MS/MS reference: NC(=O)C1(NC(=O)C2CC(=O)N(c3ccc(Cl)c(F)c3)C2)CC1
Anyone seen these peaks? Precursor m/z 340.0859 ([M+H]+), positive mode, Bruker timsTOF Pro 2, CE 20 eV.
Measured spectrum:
158.017:100[C7H6ClFN+] 166.051:40[C8H8NO3+] 323.062:46[C15H13ClFN2O3+]
Collision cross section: 175.8
